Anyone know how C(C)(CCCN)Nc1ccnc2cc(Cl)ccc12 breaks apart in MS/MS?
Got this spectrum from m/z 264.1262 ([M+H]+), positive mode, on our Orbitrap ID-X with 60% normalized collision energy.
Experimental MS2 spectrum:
41.0384 4 C3H5+
69.0696 18 C5H9+
86.0961 10 C5H12N+
144.0680 4 C9H8N2+
179.0371 100 C9H8ClN2+
191.0372 3 C10H8ClN2+
